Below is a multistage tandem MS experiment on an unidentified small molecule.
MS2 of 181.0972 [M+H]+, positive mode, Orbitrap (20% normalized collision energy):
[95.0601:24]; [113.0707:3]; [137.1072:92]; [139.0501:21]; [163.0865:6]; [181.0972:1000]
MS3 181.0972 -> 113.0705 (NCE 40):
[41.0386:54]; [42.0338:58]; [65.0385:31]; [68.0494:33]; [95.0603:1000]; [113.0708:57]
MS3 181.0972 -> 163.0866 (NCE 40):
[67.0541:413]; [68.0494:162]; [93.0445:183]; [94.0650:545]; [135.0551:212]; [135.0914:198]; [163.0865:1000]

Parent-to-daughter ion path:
C9H13N2O2+ -(C4H4O)-> C5H9N2O+
C9H13N2O2+ -(H2O)-> C9H11N2O+
Which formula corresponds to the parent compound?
C9H12N2O2
Deduced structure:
Cn1nc2c(c1C(=O)O)CCCC2
